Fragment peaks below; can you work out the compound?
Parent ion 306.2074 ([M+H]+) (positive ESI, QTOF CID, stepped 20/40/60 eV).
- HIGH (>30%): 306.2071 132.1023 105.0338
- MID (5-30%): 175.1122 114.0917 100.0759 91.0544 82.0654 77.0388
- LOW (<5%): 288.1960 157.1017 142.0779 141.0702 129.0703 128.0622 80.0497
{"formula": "C18H27NO3", "smiles": "COC1CC(CO)N(C(=O)CCC(C)(C)c2ccccc2)C1", "name": "1-[(2S,4S)-2-(hydroxymethyl)-4-methoxypyrrolidin-1-yl]-4-methyl-4-phenylpentan-1-one"}
